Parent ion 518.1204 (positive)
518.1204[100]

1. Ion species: [M+H]+
2. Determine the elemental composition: C25H14F7N5
3. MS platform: Orbitrap ID-X
4. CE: NCE 20%
